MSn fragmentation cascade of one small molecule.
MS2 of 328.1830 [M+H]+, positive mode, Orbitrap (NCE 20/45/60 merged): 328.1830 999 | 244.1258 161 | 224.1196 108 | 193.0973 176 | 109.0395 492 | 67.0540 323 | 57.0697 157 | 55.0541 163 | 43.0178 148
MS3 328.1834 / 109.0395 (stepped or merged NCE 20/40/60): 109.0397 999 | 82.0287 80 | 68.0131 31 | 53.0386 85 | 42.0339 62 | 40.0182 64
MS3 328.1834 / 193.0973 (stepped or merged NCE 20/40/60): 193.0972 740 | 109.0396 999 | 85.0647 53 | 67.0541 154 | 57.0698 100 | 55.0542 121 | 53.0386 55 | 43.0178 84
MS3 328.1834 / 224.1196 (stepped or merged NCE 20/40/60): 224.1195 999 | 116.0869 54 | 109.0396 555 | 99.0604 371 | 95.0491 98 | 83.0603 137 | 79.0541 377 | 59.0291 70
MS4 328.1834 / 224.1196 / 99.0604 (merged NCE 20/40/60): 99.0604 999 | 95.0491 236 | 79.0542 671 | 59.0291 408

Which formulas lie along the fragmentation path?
C16H24F2N3O2+, minus C11H19F2NO gives C5H5N2O+
C16H24F2N3O2+, minus C6H11F2N gives C10H13N2O2+
C16H24F2N3O2+, minus C5H9FO gives C11H15FN3O+, minus C5H7N3O gives C6H8F+
{"formula": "C16H23F2N3O2", "smiles": "Cc1c(C(=O)NC2CCC(F)(F)CC2)cnn1C1CCOCC1"}
